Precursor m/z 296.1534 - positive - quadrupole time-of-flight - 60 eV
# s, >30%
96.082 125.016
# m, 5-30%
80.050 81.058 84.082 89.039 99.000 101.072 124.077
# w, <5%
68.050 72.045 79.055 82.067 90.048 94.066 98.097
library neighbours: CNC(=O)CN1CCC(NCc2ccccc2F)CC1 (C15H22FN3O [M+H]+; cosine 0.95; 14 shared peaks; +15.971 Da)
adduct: [M+H]+
neutral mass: 295.1451
candidate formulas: C12H23ClFN3O2 (-0.5 ppm), C10H19F2N5O3 (+1.8 ppm), C15H22ClN3O (+3.3 ppm), C13H26FNOS2 (+7.2 ppm), C12H26ClN3OS (-8.1 ppm); 19 CHNOPSFCl formulas within 10 ppm
formula: C15H22ClN3O
fragments: 125.016 C7H6Cl+, 124.077 C7H10NO+, 101.072 C4H9N2O+, 96.082 C6H10N+, 89.039 C7H5+, 84.082 C5H10N+, 81.058 C5H7N+, 80.050 C5H6N+
smiles: c1(CNC2CCN(CC(=O)NC)CC2)ccccc1Cl
